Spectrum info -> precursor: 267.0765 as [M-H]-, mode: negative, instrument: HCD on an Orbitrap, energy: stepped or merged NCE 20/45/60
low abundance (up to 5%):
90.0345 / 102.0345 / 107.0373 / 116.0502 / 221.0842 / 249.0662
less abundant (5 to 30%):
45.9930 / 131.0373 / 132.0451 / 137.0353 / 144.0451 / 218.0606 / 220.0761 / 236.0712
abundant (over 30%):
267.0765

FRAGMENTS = 249.0662 C15H9N2O2-, 236.0712 C15H10NO2-, 220.0761 C15H10NO-, 144.0451 C9H6NO-, 137.0353 C6H5N2O2-, 132.0451 C8H6NO-, 131.0373 C8H5NO-, 45.9930 NO2-
NEUTRAL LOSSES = H2O (water) to 249.0662
FORMULA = C15H12N2O3
RDBE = 11
GROUPS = ketone, aniline nitrogen, nitro, benzene ring
SMILES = O=C(C=CNc1cccc([N+](=O)[O-])c1)c1ccccc1
